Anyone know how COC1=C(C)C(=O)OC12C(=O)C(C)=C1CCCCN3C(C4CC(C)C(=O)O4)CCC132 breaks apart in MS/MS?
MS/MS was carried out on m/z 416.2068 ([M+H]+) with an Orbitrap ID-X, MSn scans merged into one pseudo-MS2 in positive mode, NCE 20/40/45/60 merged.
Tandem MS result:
416.2067/1.000 <C23H30NO6+>
289.1677/0.111 <C17H23NO3+>
174.1280/0.091 <C12H16N+>
190.1227/0.083 <C12H16NO+>
288.1599/0.078 <C17H22NO3+>
162.1279/0.077 <C11H16N+>
342.1702/0.074 <C20H24NO4+>
398.1964/0.070 <C23H28NO5+>
